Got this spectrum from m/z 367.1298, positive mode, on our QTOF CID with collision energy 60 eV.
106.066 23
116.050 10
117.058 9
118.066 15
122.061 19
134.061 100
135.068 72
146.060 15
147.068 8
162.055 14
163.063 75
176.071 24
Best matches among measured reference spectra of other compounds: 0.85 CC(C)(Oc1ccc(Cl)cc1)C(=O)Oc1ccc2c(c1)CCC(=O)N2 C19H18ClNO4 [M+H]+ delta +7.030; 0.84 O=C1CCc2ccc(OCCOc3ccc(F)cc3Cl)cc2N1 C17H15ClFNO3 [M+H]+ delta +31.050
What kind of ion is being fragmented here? [M+H]+
Neutral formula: C20H18N2O5
Structure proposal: O=C1CCc2cc(OCC(=O)Oc3ccc4c(c3)CCC(=O)N4)ccc2N1
